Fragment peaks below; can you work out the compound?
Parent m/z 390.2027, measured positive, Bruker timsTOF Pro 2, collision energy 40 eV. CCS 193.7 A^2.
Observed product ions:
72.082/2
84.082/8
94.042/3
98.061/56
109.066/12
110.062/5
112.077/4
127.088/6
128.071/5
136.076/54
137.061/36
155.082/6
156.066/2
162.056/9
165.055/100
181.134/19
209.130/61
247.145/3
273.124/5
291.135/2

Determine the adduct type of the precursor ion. [M+H]+
Going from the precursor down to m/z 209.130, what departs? C9H11NO3
Assigned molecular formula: C20H27N3O5
Suggested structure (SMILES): COc1ccc(C(NC(=O)C2CCCN(C(=O)N3CCCC3)C2)C(=O)O)cc1
